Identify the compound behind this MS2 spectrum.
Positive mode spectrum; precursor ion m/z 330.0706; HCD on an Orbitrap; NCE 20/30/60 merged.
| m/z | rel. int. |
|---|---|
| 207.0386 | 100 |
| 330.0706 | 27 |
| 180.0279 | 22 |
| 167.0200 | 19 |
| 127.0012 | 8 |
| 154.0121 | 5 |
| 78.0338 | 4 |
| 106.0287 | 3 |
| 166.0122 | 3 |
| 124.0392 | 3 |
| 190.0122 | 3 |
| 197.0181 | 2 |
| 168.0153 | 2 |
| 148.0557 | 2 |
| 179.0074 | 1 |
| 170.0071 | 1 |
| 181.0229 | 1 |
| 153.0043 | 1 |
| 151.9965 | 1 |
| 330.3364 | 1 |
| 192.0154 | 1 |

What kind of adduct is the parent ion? [M+H]+. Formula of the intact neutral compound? C16H12FN3O2S. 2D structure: O=C(OC1CN(c2nc3ccc(F)cc3s2)C1)c1cccnc1.
